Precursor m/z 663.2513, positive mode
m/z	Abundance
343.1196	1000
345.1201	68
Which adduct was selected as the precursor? [2M+Na]+. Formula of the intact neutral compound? C15H20N4O2S. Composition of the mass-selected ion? C30H40N8NaO4S2+. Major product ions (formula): 343.1196 C15H20N4NaO2S+. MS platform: Bruker timsTOF Pro 2. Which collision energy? 60 eV. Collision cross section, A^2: 248.4.
